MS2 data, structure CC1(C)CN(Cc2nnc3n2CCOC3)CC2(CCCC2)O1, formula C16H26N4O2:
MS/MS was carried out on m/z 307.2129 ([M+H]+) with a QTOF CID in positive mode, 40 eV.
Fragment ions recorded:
strong (>30%): 182.155
medium (5-30%): 84.081 98.097 152.144
weak (<5%): 72.082 81.071 126.067
